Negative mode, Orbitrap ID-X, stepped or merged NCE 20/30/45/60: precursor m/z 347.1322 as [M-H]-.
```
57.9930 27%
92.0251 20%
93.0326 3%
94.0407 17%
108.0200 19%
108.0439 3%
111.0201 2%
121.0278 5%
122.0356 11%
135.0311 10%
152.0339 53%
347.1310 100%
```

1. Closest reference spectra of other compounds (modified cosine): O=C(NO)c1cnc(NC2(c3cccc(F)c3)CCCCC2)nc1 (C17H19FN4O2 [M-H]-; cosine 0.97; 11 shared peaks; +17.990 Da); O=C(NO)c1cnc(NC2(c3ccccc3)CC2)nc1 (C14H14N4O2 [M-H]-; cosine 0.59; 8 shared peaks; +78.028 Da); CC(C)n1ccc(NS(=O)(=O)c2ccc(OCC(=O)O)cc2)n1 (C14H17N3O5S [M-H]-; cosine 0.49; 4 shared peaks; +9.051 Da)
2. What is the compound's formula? C17H18F2N4O2
3. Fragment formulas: 152.0339 C5H4N4O2-, 92.0251 C4H2N3-, 57.9930 CNO2-
4. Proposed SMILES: O=C(NO)c1cnc(NC2(c3ccccc3)CCC(F)(F)CC2)nc1
